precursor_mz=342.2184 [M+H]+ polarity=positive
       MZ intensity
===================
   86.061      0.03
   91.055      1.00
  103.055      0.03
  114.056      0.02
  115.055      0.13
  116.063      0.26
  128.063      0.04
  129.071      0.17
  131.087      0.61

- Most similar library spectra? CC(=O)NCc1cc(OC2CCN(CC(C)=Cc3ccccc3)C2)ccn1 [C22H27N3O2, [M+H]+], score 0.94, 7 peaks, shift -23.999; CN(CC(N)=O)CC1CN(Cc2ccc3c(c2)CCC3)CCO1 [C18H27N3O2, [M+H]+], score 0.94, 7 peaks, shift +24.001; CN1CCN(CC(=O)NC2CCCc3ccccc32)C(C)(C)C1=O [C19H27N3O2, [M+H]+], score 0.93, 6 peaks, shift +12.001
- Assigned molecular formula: C20H27N3O2
- Major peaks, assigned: 131.087 C10H11+; 116.063 C9H8+; 91.055 C7H7+
- Resolved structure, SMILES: CN(C(=O)CCc1nc(C(C)(C)C)no1)C1CCc2ccccc2C1
- Instrument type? Bruker timsTOF Pro 2
- Energy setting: 60 eV
- Collision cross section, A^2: 191.9
